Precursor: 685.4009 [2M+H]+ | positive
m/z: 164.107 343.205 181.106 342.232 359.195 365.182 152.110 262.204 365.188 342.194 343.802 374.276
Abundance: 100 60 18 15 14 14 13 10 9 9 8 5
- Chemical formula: C17H30N2O3S
- Interpreted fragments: 343.205 C17H31N2O3S+; 164.107 C10H14NO+
- Structure, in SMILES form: CCC(CC)(CNC(=O)c1cc(C)n(C(C)C)c1C)S(C)(=O)=O
- Instrument: Bruker timsTOF Pro 2
- Collision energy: stepped 20/40/60 eV
- CCS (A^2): 255.2
